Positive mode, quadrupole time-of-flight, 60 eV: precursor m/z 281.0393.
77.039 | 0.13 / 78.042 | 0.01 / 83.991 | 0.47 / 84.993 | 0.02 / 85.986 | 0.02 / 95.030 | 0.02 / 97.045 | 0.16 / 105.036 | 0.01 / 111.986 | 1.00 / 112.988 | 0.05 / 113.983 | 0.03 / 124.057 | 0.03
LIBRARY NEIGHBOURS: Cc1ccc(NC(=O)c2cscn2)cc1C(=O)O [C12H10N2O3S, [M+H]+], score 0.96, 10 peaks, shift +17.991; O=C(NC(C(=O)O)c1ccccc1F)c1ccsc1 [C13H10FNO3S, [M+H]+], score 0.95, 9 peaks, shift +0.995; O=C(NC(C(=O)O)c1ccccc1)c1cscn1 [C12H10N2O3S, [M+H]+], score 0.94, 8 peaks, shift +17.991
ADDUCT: [M+H]+
FORMULA: C12H9FN2O3S
FRAGMENTS: 97.045 C6H6F+, 83.991 C3H2NS+, 77.039 C6H5+
DIAGNOSTIC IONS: 77.039 = phenyl
GROUPS: carboxylic acid, amide, benzene ring, thiazole, aryl fluoride
SMILES: O=C(NC(C(=O)O)c1ccccc1F)c1cscn1
